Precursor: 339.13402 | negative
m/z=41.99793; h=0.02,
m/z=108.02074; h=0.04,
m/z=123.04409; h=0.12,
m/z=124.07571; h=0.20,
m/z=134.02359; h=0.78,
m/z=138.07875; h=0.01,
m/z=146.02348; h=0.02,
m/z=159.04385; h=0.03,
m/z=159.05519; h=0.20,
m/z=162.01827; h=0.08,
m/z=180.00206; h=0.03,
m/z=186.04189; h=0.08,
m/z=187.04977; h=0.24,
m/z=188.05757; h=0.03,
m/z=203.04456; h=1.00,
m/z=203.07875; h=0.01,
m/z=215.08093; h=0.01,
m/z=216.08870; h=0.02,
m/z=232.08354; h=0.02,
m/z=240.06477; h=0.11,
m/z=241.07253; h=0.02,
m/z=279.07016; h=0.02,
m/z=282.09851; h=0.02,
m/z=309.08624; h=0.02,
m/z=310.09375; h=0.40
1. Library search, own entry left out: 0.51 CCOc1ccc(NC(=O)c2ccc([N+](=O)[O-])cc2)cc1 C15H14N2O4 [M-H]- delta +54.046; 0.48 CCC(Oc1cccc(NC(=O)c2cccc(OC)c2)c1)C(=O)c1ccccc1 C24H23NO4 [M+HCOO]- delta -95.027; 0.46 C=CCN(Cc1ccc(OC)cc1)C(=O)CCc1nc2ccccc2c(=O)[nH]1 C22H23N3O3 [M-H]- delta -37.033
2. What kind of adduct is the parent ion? [M-H]-
3. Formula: C19H20N2O4
4. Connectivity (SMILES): CCOc1ccc(-c2n[nH]c(C)c2Oc2cccc(OC)c2)c(O)c1
5. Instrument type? Orbitrap ID-X
6. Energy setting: 45% (normalized)
